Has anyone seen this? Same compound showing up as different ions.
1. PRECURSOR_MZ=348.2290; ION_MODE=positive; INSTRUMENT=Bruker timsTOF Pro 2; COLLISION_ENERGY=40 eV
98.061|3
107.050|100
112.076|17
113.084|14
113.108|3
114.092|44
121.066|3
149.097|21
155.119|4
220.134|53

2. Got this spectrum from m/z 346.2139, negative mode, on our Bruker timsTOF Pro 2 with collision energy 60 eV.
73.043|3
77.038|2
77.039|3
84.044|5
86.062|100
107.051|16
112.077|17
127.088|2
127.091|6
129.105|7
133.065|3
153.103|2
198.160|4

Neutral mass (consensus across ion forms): 347.2217 from 348.2290 as [M+H]+, 347.2212 from 346.2139 as [M-H]-
Elemental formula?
C19H29N3O3
Peak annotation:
from the [M-H]- precursor, 129.105 C6H13N2O-; 112.077 C6H10NO-; 107.051 C7H7O-; 86.062 C4H8NO-; 84.044 C4H6NO-
Which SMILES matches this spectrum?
CC(=O)N1CCN(CCNC(=O)C(C)(C)Cc2ccc(O)cc2)CC1
